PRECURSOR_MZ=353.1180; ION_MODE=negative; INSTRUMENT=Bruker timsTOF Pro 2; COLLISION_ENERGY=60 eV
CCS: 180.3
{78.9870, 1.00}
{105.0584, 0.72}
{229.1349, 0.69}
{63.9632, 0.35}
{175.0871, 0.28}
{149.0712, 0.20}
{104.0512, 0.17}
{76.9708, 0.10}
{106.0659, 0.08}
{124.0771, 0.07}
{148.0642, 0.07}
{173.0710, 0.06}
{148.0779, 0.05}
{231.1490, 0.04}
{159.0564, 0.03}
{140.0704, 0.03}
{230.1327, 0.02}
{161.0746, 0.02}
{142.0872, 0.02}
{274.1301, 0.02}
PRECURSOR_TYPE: [M-H]-. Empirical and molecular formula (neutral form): C16H22N2O5S. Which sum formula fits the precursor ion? C16H21N2O5S-. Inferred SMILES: Cc1ccc(C(=O)NC2CCC(C(=O)O)CC2)cc1NS(C)(=O)=O.
